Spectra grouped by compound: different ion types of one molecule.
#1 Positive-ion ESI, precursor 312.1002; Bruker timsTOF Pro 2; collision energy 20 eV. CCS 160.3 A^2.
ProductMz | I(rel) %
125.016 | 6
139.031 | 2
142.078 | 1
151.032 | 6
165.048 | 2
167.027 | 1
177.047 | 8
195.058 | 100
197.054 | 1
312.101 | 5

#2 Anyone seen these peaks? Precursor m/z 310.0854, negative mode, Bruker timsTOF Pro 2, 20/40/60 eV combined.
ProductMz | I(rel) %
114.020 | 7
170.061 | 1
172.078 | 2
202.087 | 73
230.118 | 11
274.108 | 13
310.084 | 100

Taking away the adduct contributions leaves 311.0929 from 312.1002 as [M+H]+, 311.0927 from 310.0854 as [M-H]-.
- Which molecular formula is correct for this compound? C15H18ClNO4
- Assign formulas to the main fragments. from the [M+H]+ precursor, 195.058 C11H12ClO+, 177.047 C11H10Cl+, 151.032 C9H8Cl+, 125.016 C7H6Cl+
- Give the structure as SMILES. CC(NC(=O)C1(c2ccccc2Cl)CCOCC1)C(=O)O
